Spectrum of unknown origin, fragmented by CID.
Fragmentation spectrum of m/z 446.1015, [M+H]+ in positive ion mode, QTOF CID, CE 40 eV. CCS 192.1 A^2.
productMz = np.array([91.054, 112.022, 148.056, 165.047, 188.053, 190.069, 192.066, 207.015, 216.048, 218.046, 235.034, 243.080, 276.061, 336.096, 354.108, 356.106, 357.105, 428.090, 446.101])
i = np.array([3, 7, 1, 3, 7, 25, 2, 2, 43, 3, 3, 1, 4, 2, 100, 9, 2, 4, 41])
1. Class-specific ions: 91.054 = benzyl/tropylium
2. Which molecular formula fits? C21H20FN3O3S2
3. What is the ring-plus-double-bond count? 13
4. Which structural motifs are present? amide, aniline nitrogen, sulfonamide, benzene ring, thiazole, aryl fluoride
5. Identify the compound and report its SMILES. Cc1nc(Cc2ccccc2)sc1C(=O)Nc1ccc(F)c(N2CCCS2(=O)=O)c1
